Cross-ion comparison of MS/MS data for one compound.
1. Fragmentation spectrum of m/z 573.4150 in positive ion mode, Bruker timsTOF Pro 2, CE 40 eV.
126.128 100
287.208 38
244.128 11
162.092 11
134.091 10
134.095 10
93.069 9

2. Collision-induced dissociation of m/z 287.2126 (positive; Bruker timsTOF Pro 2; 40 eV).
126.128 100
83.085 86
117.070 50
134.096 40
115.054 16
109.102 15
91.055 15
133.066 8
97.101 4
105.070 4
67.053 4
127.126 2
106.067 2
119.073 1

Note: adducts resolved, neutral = 286.2039 from 573.4150 as [2M+H]+; 286.2053 from 287.2126 as [M+H]+.
Q: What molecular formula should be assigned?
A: C18H26N2O
Q: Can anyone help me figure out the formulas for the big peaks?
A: from the [2M+H]+ precursor, 162.092 C10H12NO+, 134.095 C9H12N+, 126.128 C8H16N+, 93.069 C7H9+
Q: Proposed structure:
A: NC(CC1CCCCC1)C(=O)NC1CC1c1ccccc1
